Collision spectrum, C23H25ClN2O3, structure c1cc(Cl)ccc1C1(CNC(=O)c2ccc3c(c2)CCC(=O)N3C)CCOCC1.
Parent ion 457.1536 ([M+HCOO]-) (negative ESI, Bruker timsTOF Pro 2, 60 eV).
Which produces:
mz | RelativeIntensity (%) | ion
:--- | :--- | :---
159.0822 | 100 | C11H11O-
195.0585 | 61 | C11H12ClO-
129.0705 | 36 | C10H9-
160.0735 | 5 | 
193.0414 | 3 | 
160.0788 | 3 | 
Ion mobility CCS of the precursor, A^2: 210.9
